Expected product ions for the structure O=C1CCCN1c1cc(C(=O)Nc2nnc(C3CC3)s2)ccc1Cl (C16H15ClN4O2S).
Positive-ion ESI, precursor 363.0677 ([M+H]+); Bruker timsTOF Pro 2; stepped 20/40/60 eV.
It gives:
<pre>
222.032|100 "C11H9ClNO2+"
158.061|85 "C10H8NO+"
363.068|47 "C16H16ClN4O2S+"
186.056|29 "C11H8NO2+"
159.032|7
130.065|4 "C9H8N+"
91.018|3
194.037|3 "C10H9ClNO+"
194.001|3
157.053|3
138.011|2 "C7H5ClN+"
</pre>
